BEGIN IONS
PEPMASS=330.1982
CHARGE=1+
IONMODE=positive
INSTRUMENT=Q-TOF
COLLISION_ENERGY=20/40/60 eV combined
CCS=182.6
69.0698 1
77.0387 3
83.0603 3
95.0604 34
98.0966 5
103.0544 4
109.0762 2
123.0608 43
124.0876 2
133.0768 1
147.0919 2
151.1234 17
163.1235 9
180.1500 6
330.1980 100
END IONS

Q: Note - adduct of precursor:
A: [M+H]+
Q: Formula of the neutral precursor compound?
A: C19H24FN3O
Q: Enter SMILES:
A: Cc1ccc(F)c(CC(=O)N2CC(c3cnn(C)c3)C(C)(C)C2)c1
